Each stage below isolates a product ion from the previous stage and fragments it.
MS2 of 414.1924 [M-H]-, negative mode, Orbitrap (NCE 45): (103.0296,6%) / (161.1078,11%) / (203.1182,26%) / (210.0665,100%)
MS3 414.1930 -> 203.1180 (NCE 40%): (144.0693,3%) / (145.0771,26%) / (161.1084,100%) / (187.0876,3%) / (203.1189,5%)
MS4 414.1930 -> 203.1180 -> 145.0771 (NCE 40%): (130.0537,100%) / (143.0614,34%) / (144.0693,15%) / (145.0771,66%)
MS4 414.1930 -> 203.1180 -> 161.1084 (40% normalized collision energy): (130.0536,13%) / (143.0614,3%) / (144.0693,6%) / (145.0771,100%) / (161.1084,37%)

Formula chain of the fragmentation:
C24H24N5O2- -(C12H9N3O)-> C12H15N2O- -(C3H6O)-> C9H9N2-
C24H24N5O2- -(C12H9N3O)-> C12H15N2O- -(C2H2O)-> C10H13N2-
Give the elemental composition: C24H25N5O2
Report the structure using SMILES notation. CC(=O)N1CC(C)(C)c2ccc(NC(=O)c3cccnc3NCc3ccncc3)cc21
